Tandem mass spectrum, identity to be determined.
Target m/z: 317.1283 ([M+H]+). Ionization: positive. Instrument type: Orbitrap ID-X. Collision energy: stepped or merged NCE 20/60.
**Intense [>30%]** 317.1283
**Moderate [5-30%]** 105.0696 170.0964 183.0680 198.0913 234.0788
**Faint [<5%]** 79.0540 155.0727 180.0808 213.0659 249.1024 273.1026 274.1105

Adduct [M+H]+ -> M = 317.1283 - 1.0073 = 316.1210 Da
Against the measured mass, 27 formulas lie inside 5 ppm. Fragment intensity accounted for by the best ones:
C20H16N2O2 -0.5 ppm, 100%
C10H14F2N8O2 +0.8 ppm, 87%
C13H13FN8O +4.4 ppm, 96%
Evidence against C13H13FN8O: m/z 213.0659 is matched only by C12H9N2O2+ from C20H16N2O2.
C20H16N2O2 accounts for the largest share of fragment intensity and is selected (-0.5 ppm, RDBE 14).
Main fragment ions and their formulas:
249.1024 C16H13N2O+, loss of C4H4O
234.0788 C15H10N2O+, loss of C5H7O
213.0659 C12H9N2O2+, loss of C8H8
105.0696 C8H9+, loss of C12H8N2O2
Possible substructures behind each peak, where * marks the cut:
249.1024 *c1nc2ccccc2c(=O)n1-c1ccc(C)cc1C
213.0659 *n1c(-c2ccco2)nc2ccccc2c1=O
105.0696 *c1ccc(C)cc1C
Conclusion: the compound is c1ccc2nc(-c3ccco3)n(-c3ccc(C)cc3C)c(=O)c2c1, formula C20H16N2O2.
